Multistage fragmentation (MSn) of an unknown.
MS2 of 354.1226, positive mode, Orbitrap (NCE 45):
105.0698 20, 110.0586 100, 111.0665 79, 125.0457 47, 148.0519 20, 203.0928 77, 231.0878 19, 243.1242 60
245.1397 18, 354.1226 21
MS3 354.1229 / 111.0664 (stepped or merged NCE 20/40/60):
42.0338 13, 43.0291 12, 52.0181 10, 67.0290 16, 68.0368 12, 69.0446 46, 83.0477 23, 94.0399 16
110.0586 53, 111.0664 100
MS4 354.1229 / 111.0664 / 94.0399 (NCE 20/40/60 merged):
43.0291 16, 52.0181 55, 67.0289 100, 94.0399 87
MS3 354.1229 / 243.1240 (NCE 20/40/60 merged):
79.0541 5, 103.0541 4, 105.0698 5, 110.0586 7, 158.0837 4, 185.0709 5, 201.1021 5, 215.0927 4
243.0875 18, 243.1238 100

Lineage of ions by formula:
C14H20N5O4S+, minus C10H13NO4S gives C4H7N4+, minus H3N gives C4H4N3+
C14H20N5O4S+, minus CH5NO3S gives C13H15N4O+
ADDUCT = [M+H]+
FORMULA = C14H19N5O4S
SMILES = COc1cc(C(C)C)c(Oc2cnc(N)nc2N)cc1S(N)(=O)=O
NAME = Gefapixant
